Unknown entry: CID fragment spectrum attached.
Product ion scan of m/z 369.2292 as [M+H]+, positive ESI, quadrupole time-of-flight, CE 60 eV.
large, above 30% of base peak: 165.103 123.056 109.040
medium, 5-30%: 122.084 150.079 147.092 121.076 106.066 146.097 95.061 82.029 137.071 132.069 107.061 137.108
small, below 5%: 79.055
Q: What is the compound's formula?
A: C21H28N4O2
Q: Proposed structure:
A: N(C)(C(=O)c1cn(C)nc1C(C)(C)C)C1CCCN(c2ccccc2)C1=O
